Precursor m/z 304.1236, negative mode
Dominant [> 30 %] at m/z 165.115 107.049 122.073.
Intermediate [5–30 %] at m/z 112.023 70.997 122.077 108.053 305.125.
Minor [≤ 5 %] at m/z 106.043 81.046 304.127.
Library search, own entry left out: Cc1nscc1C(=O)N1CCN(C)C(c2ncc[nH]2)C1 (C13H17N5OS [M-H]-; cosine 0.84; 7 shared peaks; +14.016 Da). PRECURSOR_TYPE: [M-H]-. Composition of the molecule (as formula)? C14H19N5OS. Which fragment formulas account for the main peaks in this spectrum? 165.115 C8H13N4-, 122.073 C6H8N3-, 112.023 C5H6NS-, 81.046 C4H5N2-. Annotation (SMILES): Cc1nc(C)c(C(=O)N2CCN(C)C(c3ncc[nH]3)C2)s1. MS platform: Bruker timsTOF Pro 2. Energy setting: 40 eV. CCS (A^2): 171.8.
